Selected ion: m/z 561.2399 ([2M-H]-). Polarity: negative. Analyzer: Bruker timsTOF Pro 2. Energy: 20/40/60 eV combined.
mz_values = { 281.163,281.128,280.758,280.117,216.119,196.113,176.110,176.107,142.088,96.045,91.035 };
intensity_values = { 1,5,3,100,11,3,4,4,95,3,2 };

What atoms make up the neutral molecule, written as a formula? C12H18F3NO3
Functional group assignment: carboxylic acid; amide; piperidine; trifluoromethyl
Connectivity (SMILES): C(=O)(CC(C)C(F)(F)F)N1CCCCC1CC(=O)O
